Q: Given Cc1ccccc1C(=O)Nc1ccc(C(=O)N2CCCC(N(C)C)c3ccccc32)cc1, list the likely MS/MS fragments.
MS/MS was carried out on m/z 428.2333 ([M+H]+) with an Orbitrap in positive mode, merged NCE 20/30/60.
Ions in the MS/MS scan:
[91.0542, 71] [C7H7+] [109.0648, 26]
[119.0492, 1000] [C8H7O+] [121.0283, 48]
[144.0809, 22] [C10H10N+] [238.0859, 885] [C15H12NO2+]
[383.1750, 150] [C25H23N2O2+]
